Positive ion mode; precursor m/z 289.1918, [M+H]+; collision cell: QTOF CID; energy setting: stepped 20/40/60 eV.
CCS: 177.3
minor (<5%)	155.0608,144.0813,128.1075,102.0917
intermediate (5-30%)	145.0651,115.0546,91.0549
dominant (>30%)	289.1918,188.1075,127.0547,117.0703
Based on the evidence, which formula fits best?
C17H24N2O2
Molecular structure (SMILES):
c1cccc(C2CC2C(=O)NCCN2CCC(O)CC2)c1
Best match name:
(1S,2S)-N-[2-(4-hydroxypiperidin-1-yl)ethyl]-2-phenylcyclopropane-1-carboxamide
